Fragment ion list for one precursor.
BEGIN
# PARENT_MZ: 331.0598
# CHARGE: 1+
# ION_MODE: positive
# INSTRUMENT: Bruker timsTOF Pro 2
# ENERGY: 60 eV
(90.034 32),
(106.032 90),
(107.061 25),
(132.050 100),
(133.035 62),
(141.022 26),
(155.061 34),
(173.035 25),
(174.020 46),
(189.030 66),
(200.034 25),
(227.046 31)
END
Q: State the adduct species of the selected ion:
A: [M+H]+
Q: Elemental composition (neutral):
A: C15H11ClN4O3
Q: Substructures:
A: carboxylic acid; benzene ring; imidazole; pyrimidine
Q: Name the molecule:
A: 2-[1-chloro-2-(1-methyl-1H-imidazol-4-yl)ethenyl]-4-oxo-3,4-dihydroquinazoline-7-carboxylic acid
Q: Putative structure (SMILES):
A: Cn1cnc(C=C(Cl)c2nc3cc(C(=O)O)ccc3c(=O)[nH]2)c1
